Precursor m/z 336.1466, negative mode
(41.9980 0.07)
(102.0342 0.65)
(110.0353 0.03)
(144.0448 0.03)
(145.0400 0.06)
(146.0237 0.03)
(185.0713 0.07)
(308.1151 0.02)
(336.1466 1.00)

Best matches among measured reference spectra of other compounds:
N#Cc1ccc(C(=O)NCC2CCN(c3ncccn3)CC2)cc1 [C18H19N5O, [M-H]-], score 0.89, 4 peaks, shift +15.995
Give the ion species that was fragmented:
[M-H]-
Which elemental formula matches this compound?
C18H19N5O2
Q: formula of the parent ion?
C18H18N5O2-
What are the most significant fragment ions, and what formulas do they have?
185.0713 C11H9N2O-; 102.0342 C7H4N-; 41.9980 CNO-
Putative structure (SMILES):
C(=O)(NC1CCN(c2nccnc2OCC)C1)c1ccc(C#N)cc1
State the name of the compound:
4-CYANO-N-[1-(3-ETHOXYPYRAZIN-2-YL)PYRROLIDIN-3-YL]BENZAMIDE
MS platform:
Orbitrap ID-X
Which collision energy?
stepped or merged NCE 20/45/60
